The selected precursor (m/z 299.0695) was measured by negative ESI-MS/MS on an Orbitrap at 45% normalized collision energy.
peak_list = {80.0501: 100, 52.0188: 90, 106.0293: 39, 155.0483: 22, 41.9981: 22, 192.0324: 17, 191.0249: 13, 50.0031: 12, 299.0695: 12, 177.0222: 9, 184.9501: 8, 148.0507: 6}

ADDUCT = [M-H]-
FORMULA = C15H13ClN4O
SMILES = N#CC1(CC(=O)Nc2ccn(-c3ccccc3Cl)n2)CC1
